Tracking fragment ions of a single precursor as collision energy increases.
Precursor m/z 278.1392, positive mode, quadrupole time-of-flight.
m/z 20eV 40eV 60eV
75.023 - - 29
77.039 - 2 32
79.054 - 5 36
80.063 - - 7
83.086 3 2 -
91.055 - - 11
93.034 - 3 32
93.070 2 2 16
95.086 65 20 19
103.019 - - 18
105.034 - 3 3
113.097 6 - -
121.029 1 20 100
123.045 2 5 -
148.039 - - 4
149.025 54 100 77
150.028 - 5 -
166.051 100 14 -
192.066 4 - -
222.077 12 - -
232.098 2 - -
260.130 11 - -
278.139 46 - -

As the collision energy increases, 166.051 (C8H8NO3+) gives way to 121.029 (C7H5O2+) as the dominant ion.
Q: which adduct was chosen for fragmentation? [M+H]+
Fragment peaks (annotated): 260.130 C15H18NO3+, 222.077 C11H12NO4+, 166.051 C8H8NO3+, 149.025 C8H5O3+, 121.029 C7H5O2+, 103.019 C7H3O+, 95.086 C7H11+, 93.070 C7H9+
Candidate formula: C15H19NO4
Canonical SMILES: CCC1CC(NC(=O)c2ccc(C(=O)O)cc2)CCO1
